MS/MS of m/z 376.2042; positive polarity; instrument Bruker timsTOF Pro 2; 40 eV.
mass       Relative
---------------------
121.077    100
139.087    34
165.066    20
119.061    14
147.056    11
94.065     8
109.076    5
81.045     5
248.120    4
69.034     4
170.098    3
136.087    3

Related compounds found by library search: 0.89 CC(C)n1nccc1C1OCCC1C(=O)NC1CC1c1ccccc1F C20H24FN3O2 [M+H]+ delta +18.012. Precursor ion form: [M+H]+. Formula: C20H26FN3O3. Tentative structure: O1CCC(C(=O)NCC(C)Oc2ccccc2F)C1c1ccnn1C(C)C.
